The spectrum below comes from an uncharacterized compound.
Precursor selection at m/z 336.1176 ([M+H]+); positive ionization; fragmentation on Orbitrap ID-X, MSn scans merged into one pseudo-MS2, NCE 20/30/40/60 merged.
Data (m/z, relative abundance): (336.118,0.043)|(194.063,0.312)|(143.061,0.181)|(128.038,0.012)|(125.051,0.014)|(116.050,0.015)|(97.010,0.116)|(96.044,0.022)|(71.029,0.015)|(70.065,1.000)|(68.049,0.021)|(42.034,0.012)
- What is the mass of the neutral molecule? 335.1104
- Elemental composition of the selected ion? C16H19FN3O2S+
- Formula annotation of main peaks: 194.063 C10H12NOS+, 143.061 C6H8FN2O+, 70.065 C4H8N+
- Annotate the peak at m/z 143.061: C6H8FN2O+
- Lost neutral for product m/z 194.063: C6H7FN2O
- Which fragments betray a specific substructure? 70.065 = pyrrolinium (proline/pyrrolidine immonium)
- Formula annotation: C16H18FN3O2S
- How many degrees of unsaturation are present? 9
- Substructure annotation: amide, pyrrolidine, thiophene, pyrimidine, aryl fluoride
- Connectivity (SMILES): C(=O)(Cc1ccsc1)N1CCC(Oc2ncnc(CC)c2F)C1
